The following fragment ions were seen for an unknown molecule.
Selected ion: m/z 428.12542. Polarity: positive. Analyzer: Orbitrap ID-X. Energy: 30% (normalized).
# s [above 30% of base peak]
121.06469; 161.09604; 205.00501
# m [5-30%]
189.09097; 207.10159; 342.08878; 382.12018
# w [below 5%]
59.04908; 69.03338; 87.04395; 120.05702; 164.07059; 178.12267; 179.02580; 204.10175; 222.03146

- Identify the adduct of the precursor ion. [M+H]+
- So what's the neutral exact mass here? 427.1187
- Precursor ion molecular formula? C23H23ClNO5+
- Which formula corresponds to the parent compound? C23H22ClNO5
- SMILES: c1cc(-c2ccc(C(=O)NCCc3ccc(OC(C)(C)C(=O)O)cc3)o2)ccc1Cl
